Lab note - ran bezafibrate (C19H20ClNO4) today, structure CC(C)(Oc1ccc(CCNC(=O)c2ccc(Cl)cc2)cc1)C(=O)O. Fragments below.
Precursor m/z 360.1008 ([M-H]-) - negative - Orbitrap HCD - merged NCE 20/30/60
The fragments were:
+++ (> 30 %) at m/z 274.0631 [C15H13ClNO2-].
++ (5–30 %) at m/z 41.9981 [CNO-],85.0291 [C4H5O2-],154.0063 [C7H5ClNO-],360.0996 [C19H19ClNO4-].
